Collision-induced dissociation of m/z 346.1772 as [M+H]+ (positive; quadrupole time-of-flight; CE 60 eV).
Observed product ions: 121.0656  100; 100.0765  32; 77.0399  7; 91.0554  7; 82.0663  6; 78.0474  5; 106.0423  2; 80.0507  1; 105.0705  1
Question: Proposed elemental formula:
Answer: C18H23N3O4
Question: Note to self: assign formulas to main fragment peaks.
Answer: 121.0656 C8H9O+; 100.0765 C5H10NO+; 77.0399 C6H5+
Question: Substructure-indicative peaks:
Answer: 121.0656 = methoxybenzyl, 100.0765 = methylene-morpholinium, 91.0554 = benzyl/tropylium, 77.0399 = phenyl
Question: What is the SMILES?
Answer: COc1ccc(CCC(=O)N2CCOC(C)C2c2nc(C)no2)cc1
Question: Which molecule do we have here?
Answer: 3-(4-methoxyphenyl)-1-[(2R,3S)-2-methyl-3-(3-methyl-1,2,4-oxadiazol-5-yl)morpholin-4-yl]propan-1-one
